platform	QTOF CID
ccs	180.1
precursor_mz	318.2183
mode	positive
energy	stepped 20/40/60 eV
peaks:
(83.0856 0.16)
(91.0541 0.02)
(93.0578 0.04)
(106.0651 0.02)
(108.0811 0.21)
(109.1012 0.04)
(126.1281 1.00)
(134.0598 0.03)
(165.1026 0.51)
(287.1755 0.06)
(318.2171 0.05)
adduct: [M+H]+
neutral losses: CH5N (methylamine) to 287.1755
formula: C18H27N3O2
smiles: c1cc(C(=O)NC)cc(NC(=O)C(N)CC2CCCCC2)c1C
